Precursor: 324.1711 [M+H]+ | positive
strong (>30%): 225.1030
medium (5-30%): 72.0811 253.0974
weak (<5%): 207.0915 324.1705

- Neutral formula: C19H21N3O2
- Peak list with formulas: 253.0974 C15H13N2O2+, 225.1030 C14H13N2O+, 72.0811 C4H10N+
- Suggested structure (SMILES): O=C(NC(Cc1ccccc1)C(=O)N1CCCC1)c1ccccn1
- Which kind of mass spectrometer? Bruker timsTOF Pro 2
- Collision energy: 20 eV
- CCS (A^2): 174.1
